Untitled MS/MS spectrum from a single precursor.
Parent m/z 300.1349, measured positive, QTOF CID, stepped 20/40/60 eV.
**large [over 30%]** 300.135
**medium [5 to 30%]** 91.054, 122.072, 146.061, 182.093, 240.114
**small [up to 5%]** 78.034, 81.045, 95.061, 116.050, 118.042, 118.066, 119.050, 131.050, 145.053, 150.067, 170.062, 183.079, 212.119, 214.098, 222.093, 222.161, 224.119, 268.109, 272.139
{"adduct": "[M+H]+", "fragments": "240.114 C14H14N3O+, 122.072 C6H8N3+, 91.054 C7H7+", "formula": "C16H17N3O3", "groups": "ester; methoxy; benzene ring", "smiles": "COC(=O)C1CCc2nnc(C3Cc4ccccc4O3)n2C1", "name": "methyl 3-(2,3-dihydro-1-benzofuran-2-yl)-5H,6H,7H,8H-[1,2,4]triazolo[4,3-a]pyridine-6-carboxylate"}
